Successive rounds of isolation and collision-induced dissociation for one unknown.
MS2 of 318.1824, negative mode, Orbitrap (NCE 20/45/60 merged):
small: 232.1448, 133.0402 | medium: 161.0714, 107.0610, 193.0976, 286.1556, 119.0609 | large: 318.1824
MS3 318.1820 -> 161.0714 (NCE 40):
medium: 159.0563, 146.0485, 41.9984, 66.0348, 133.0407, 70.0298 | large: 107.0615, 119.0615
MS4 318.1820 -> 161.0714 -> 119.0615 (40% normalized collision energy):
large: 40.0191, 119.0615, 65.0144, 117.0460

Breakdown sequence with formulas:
C17H24N3O3- -(C8H15NO2)-> C9H9N2O- -(C2H2O)-> C7H7N2-
Ion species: [M-H]-
Candidate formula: C17H25N3O3
Can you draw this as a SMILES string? COC(C)C(=O)Nc1cccc(NC(=O)CCC2CCNC2)c1
